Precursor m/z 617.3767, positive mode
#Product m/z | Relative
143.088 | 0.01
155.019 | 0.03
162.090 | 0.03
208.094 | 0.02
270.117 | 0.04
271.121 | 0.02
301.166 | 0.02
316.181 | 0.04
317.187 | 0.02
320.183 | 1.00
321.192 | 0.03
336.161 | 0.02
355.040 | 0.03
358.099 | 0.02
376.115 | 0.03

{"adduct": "[2M+Na]+", "formula": "C16H27NO4", "fragments": "320.183 C16H27NNaO4+; 162.090 C8H13NNaO+", "name": "3-[1-(2-cyclohexyl-2-hydroxyacetyl)piperidin-3-yl]propanoic acid", "smiles": "O=C(O)CCC1CCCN(C(=O)C(O)C2CCCCC2)C1", "instrument": "Bruker timsTOF Pro 2", "collision_energy": "stepped 20/40/60 eV", "ccs": "248.2"}
